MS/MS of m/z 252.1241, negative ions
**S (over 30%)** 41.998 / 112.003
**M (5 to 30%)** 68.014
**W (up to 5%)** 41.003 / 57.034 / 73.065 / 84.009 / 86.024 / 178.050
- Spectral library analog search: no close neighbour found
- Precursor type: [M-H]-
- Best-fit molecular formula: C13H19NO4
- Do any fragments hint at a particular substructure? 41.998 = cyanate
- Elucidated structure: CC(C)(C)OC(=O)NC1C2C=CC(C2)C1C(=O)O
- Which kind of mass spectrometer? Orbitrap ID-X
- Energy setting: NCE 60
